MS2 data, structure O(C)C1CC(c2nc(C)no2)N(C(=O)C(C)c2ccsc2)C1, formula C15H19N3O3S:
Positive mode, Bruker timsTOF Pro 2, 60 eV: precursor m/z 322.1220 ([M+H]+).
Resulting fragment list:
mz = { 68.0499, 77.0391, 85.0108, 100.0763, 111.0269 };
rel_int = { 7, 16, 2, 9, 100 };
CCS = 170.6
